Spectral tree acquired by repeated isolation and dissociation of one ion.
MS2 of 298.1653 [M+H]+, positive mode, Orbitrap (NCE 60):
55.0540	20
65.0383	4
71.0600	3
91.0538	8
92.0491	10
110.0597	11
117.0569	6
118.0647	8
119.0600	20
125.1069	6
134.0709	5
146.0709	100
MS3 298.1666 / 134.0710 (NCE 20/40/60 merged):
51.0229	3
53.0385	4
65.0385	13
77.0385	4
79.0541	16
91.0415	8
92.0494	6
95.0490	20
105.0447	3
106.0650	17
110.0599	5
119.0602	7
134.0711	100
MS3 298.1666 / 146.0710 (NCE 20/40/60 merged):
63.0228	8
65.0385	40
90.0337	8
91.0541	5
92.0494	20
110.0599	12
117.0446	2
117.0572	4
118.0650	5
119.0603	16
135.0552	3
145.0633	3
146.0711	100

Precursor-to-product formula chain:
C16H20N5O+, minus C9H12N2O gives C7H8N3+
C16H20N5O+, minus C8H12N2O gives C8H8N3+
Predicted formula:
C16H19N5O
Which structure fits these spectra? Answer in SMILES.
Cc1cnc2c(cnn2Cc2nc(C3CCCCC3)no2)c1
